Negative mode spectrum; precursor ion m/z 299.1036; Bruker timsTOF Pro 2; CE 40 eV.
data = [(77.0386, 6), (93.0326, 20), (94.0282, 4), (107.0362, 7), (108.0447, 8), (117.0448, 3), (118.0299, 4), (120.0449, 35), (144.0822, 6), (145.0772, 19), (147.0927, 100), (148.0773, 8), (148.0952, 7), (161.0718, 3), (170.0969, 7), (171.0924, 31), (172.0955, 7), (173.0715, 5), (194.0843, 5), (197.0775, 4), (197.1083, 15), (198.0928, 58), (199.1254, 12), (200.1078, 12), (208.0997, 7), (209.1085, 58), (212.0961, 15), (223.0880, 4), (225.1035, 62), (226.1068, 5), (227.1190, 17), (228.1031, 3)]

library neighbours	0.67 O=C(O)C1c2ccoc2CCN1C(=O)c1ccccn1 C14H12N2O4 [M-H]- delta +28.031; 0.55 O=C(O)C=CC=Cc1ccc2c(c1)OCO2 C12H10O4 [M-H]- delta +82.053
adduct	[M-H]-
neutral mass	300.1110
formula	C16H16N2O4
fragments	225.1035 C14H13N2O-; 209.1085 C14H13N2-; 147.0927 C9H11N2-
smiles	Cc1cnc(C(=O)N2CCc3occc3C2C(=O)O)cc1C
